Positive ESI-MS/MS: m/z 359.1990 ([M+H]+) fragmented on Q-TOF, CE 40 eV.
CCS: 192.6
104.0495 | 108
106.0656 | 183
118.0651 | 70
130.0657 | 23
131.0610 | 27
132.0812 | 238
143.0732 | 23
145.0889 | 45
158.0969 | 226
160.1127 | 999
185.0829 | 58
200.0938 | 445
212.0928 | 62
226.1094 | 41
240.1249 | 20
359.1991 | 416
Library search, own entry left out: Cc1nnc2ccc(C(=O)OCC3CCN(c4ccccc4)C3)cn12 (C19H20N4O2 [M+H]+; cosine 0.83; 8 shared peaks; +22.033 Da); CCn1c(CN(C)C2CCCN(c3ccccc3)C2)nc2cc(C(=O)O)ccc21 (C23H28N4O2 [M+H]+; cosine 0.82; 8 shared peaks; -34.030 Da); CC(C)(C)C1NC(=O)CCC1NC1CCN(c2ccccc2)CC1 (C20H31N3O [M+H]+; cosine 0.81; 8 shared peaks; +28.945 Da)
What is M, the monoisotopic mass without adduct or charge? 358.1906
Write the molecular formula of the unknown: C21H22N6
Note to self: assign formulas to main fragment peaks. 200.0938 C10H10N5+, 160.1127 C11H14N+, 158.0969 C11H12N+, 132.0812 C9H10N+, 106.0656 C7H8N+
Please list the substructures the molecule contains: aniline nitrogen, benzene ring, piperidine
Assigned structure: Cc1nnc2c3ccccc3c(NC3CCN(c4ccccc4)CC3)nn12
